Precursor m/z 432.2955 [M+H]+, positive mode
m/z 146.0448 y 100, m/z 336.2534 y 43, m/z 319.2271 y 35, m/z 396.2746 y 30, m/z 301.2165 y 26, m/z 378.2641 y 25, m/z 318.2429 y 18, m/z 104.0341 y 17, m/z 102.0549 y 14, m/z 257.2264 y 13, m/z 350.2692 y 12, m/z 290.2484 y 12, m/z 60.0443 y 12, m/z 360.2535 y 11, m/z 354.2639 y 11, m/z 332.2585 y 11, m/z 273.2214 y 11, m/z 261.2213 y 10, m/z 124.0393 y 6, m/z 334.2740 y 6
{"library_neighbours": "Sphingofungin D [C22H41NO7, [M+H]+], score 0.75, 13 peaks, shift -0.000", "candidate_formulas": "C22H41NO7 (-0.2 ppm), C18H38ClN9O (-1.3 ppm), C21H36F3N5O (+2.4 ppm), C23H42FNO3S (+3.0 ppm), C15H38FN7O6 (+3.4 ppm); 16 CHNOPSFCl formulas within 5 ppm", "formula": "C22H41NO7", "fragments": "396.2746 C22H38NO5+, 378.2641 C22H36NO4+, 336.2534 C20H34NO3+, 319.2271 C20H31O3+, 318.2429 C20H32NO2+, 301.2165 C20H29O2+, 146.0448 C5H8NO4+, 104.0341 C3H6NO3+", "class": "Fatty Acyls / Fatty acids and conjugates", "name": "Fumifungin", "smiles": "CCCCCCC(O)CCCCCCC=CC(O)C(OC(C)=O)C(O)C(N)C(=O)O", "instrument": "Orbitrap ID-X", "collision_energy": "NCE 20"}
